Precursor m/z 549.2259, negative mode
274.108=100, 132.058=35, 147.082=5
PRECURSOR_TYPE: [2M-H]-. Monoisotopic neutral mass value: 275.1158. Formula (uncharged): C15H17NO4. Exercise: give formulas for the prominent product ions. 274.108 C15H16NO4-, 147.082 C10H11O-, 132.058 C9H8O-. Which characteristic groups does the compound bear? carboxylic acid, lactam, methoxy, benzene ring. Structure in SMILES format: COc1ccc(C2C(C(=O)O)CC(=O)N2C2CC2)cc1. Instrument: Bruker timsTOF Pro 2. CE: 20/40/60 eV combined. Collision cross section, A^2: 232.9.
